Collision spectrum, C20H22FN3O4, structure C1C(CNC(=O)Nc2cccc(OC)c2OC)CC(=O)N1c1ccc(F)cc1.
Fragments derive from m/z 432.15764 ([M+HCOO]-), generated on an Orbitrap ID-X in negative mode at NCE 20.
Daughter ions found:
s, >30%: 207.09288 / 233.07207 / 152.07085 / 386.15131. m, 5-30%: 44.99766 / 41.99804 / 137.04755.
